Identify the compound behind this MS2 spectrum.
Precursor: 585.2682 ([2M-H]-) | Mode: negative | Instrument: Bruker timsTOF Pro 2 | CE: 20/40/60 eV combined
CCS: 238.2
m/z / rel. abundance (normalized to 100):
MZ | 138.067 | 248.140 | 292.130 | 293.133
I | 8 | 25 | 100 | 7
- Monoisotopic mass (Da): 293.1376
- Composition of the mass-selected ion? C28H37N6O8-
- Main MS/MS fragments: 292.130 C14H18N3O4-, 248.140 C13H18N3O2-, 138.067 C6H8N3O-
- Fragment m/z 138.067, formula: C6H8N3O-
- Elemental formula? C14H19N3O4
- Degree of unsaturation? 7
- Which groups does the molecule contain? carboxylic acid; amide; pyrrolidine; pyrazole
- Identify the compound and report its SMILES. CCc1cc(C(=O)N2CC3COCCC3(C(=O)O)C2)n[nH]1
